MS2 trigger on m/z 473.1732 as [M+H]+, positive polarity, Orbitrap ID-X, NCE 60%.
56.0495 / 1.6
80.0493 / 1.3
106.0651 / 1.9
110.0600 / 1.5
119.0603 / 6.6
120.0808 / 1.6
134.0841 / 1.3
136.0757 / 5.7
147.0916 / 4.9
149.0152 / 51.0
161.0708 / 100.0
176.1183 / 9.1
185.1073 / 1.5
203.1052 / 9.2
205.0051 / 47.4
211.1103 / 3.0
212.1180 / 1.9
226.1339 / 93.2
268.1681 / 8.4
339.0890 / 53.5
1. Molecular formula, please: C27H25ClN4O2
2. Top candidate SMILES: O=C(c1ccc(-c2ccc(Cl)cc2)o1)N(Cc1ccccn1)c1ccc(N2CCNCC2)cc1
3. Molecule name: MK2-IN-1
